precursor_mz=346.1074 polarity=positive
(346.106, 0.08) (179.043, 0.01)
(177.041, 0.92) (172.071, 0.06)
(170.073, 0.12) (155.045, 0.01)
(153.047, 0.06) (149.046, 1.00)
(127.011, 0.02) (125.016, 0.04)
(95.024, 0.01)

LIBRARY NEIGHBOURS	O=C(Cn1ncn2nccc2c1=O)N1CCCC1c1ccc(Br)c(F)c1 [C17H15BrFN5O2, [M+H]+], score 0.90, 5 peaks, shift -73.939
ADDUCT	[M+H]+
CANDIDATE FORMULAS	C14H15N7O2S (-1.9 ppm), C16H16ClN5O2 (+2.5 ppm), C12H22F2NO4PS (+7.5 ppm); 79 CHNOPSFCl formulas within 10 ppm
FORMULA	C16H16ClN5O2
SMILES	CC(Cc1cccc(Cl)c1)NC(=O)Cn1ncn2nccc2c1=O
INSTRUMENT	Bruker timsTOF Pro 2
COLLISION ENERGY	20 eV
CCS	169.2
